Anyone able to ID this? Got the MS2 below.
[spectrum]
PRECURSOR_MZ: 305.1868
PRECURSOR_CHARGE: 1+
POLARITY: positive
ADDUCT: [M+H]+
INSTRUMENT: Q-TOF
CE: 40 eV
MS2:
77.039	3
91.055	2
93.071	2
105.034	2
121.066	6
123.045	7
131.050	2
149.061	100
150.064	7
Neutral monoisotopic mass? 304.1787
What's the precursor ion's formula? C17H25N2O3+
Propose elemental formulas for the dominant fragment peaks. 149.061 C9H9O2+, 123.045 C7H7O2+, 121.066 C8H9O+
State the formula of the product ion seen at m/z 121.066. C8H9O+
Which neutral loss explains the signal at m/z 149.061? C8H16N2O
Which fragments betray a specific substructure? 77.039 = phenyl
Give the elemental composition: C17H24N2O3
Double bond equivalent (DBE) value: 7
Which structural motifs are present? secondary amine; tertiary amine; benzene ring; morpholine
Canonical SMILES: c1cc2c(cc1CNCC1CN(C3CC3)CCO1)OCCO2
